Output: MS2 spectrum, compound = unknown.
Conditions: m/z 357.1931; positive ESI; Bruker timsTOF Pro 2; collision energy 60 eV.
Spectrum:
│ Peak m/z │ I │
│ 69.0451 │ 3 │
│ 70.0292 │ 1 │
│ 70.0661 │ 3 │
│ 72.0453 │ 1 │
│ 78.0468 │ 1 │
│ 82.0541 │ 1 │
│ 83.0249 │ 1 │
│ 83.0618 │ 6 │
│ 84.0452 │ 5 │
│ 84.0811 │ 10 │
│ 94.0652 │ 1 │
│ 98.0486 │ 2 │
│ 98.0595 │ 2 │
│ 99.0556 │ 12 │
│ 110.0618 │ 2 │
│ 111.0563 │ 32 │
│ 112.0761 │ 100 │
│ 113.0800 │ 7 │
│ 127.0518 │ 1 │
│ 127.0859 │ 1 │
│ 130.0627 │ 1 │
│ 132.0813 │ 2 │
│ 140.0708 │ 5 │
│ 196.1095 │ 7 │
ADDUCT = [M+H]+
NEUTRAL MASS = 356.1848
PRECURSOR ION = C19H25N4O3+
FRAGMENTS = 112.0761 C6H10NO+; 111.0563 C5H7N2O+; 99.0556 C4H7N2O+
FORMULA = C19H24N4O3
RDBE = 10
GROUPS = amide; tertiary amine; benzene ring; morpholine
SMILES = N1(CC(=O)N2CCc3ccccc3C2)CC(C)OC(c2nnc(C)o2)C1
